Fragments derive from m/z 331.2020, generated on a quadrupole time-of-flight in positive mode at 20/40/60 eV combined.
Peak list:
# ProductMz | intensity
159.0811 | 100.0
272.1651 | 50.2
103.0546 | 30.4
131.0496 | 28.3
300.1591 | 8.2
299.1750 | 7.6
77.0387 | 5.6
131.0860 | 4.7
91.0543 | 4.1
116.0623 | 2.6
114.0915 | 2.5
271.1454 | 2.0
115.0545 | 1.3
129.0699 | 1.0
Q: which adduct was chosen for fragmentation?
[M+H]+
Exact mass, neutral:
330.1943
Formula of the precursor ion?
C19H27N2O3+
Product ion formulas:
300.1591 C18H22NO3+; 299.1750 C18H23N2O2+; 272.1651 C17H22NO2+; 159.0811 C11H11O+; 131.0860 C10H11+; 131.0496 C9H7O+; 103.0546 C8H7+; 77.0387 C6H5+
Can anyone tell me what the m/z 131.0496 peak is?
C9H7O+
Losses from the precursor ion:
CH5N (methylamine) to 300.1591, CH4O (methanol) to 299.1750
Anything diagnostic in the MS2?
91.0543 = benzyl/tropylium; 77.0387 = phenyl
Candidate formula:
C19H26N2O3
Number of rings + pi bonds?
8
Please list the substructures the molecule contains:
amide; methoxy; benzene ring; pyrrolidine
Any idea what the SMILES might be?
CNC(=O)C1(COC)CCCN1C(=O)c1cccc(C2CCC2)c1
